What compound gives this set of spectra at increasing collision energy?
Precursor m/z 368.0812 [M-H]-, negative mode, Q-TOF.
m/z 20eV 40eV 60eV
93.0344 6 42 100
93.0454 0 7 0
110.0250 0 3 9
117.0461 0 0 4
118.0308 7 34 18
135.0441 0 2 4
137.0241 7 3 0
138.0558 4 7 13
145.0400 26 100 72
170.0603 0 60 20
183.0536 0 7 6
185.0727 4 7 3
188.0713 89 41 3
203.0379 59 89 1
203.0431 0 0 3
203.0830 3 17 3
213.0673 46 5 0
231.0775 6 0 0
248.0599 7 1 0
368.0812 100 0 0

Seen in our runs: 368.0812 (C19H15ClN3O3-) tops the low-energy scan, 93.0344 (C6H5O-) tops the high-energy scan.
Question: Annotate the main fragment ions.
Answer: 188.0713 C11H10NO2-, 170.0603 C11H8NO-, 145.0400 C8H5N2O-, 138.0558 C7H8NO2-, 93.0344 C6H5O-
Question: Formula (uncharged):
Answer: C19H16ClN3O3
Question: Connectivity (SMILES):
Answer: O=C(c1ccccc1O)N1CCCC1c1nc(-c2cccc(Cl)c2)no1
